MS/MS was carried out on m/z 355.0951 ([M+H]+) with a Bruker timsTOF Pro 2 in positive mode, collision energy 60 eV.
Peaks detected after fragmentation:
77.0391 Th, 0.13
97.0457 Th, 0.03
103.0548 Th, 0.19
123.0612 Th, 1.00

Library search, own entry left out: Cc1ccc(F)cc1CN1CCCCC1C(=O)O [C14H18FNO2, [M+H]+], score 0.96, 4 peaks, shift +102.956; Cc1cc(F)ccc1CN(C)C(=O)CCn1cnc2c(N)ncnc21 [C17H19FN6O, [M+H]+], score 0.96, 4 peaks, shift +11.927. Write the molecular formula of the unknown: C16H19FN2O2S2. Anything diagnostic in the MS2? 77.0391 = phenyl. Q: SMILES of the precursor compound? Cc1ccc(CS(=O)(=O)N2CCCCC2c2nccs2)cc1F. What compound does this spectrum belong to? 1-[(3-fluoro-4-methylphenyl)methanesulfonyl]-2-(1,3-thiazol-2-yl)piperidine.
